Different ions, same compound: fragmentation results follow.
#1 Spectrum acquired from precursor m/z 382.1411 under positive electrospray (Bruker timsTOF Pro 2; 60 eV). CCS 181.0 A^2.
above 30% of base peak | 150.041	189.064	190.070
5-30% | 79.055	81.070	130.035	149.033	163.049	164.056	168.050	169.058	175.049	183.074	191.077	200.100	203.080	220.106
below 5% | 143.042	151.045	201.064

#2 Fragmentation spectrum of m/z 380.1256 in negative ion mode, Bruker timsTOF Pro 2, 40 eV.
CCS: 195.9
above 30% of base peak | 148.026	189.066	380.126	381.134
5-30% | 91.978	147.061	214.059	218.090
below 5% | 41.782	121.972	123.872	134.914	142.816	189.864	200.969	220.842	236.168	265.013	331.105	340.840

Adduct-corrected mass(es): 381.1338 from 382.1411 as [M+H]+, 381.1329 from 380.1256 as [M-H]-.
Question: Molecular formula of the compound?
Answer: C15H22F3N3O3S
Question: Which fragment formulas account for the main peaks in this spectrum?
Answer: from the [M+H]+ precursor, 203.080 C9H10F3N2+, 189.064 C8H8F3N2+, 163.049 C6H6F3N2+, 149.033 C5H4F3N2+, 81.070 C6H9+
Question: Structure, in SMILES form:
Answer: C(F)(F)(F)c1cn2c(n1)CCC(CNS(=O)(=O)CC1CCCCO1)C2
